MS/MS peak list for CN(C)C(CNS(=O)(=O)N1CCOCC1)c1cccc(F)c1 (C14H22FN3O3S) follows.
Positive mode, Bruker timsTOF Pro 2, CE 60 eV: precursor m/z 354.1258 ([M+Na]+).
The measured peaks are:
- Abundant [30-100%]: 130.066, 132.081
- Less abundant [5-30%]: 105.071, 115.055, 117.058, 139.019
CCS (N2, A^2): 175.8
